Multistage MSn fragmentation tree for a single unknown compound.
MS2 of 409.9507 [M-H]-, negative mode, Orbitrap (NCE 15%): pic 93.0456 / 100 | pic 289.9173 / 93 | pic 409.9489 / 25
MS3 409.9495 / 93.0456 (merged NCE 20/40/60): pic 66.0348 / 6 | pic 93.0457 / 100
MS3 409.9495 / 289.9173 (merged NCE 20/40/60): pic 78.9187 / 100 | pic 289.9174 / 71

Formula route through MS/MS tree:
C15H14Br2N3O-, minus C10H9Br2NO gives C5H5N2-
C15H14Br2N3O-, minus C6H4N2O gives C9H10Br2N-
Formula	C15H15Br2N3O
Smiles	CC(C)c1cc(Br)c(NC(=O)Nc2cccnc2)c(Br)c1
